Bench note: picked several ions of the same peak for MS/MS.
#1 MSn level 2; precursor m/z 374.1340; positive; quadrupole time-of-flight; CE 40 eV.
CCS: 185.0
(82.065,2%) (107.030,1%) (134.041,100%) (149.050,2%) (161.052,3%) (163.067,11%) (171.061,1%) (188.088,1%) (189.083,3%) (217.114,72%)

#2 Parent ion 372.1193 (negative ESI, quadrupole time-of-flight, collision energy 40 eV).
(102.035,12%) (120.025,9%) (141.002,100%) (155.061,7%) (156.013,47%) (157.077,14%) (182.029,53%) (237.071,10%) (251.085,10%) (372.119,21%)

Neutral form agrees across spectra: 373.1267 from 374.1340 as [M+H]+; 373.1266 from 372.1193 as [M-H]-.
1. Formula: C19H20FN3O2S
2. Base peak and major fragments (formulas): from the [M-H]- precursor, 182.029 C8H8NO2S-, 157.077 C10H9N2-, 156.013 C6H6NO2S-, 141.002 C6H5O2S-, 102.035 C7H4N-
3. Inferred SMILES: c1c(C#N)ccc(F)c1CN1CCC(NS(=O)(=O)c2ccccc2)CC1
4. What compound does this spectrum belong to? N-{1-[(5-cyano-2-fluorophenyl)methyl]piperidin-4-yl}benzenesulfonamide
